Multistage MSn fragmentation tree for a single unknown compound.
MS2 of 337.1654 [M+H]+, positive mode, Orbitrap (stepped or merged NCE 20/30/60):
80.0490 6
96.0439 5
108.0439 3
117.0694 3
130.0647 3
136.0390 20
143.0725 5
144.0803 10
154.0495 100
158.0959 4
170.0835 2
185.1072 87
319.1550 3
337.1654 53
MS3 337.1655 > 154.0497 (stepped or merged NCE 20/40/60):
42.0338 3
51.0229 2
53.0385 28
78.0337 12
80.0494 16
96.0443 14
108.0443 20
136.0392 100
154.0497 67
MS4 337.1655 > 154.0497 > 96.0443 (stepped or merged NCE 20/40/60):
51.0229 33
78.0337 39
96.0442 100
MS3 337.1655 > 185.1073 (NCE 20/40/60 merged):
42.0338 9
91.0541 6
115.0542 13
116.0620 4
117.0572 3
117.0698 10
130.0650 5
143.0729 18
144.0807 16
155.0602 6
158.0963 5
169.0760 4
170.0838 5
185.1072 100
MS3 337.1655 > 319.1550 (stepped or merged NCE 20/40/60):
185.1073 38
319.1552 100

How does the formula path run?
C19H21N4O2+ -(C7H8N2O2)-> C12H13N2+
C19H21N4O2+ -(H2O)-> C19H19N4O+
State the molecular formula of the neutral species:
C19H20N4O2
Structure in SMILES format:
Cn1cc(-c2ccc(CCNC(=O)c3cccn(C)c3=O)cc2)cn1
